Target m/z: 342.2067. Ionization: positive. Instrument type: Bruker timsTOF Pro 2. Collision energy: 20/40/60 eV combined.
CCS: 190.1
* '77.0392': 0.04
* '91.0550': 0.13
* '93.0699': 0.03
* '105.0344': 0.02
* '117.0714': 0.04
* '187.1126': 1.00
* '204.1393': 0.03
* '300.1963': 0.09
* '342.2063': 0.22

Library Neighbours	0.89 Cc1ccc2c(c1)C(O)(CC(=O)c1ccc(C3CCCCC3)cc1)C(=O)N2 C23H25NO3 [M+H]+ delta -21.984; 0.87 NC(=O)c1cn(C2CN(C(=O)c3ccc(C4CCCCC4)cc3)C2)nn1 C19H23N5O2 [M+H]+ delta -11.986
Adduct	[M+H-NH3]+
Neutral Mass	358.2256
Candidate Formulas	C21H30N2O3 (+0.9 ppm), C16H31ClN6O (+3.3 ppm), C16H30F4N2O2 (+4.6 ppm), C17H26N8O (+8.4 ppm), C16H28F2N6O (-9.2 ppm); 29 CHNOPSFCl formulas within 10 ppm
Formula	C21H30N2O3
Precursor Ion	C21H28NO3+
Fragments	300.1963 C19H26NO2+, 187.1126 C13H15O+, 117.0714 C9H9+, 91.0550 C7H7+, 77.0392 C6H5+
Smiles	NC(=O)CC(NC(=O)c1ccc(C2CCCCC2)cc1)C1CCOCC1
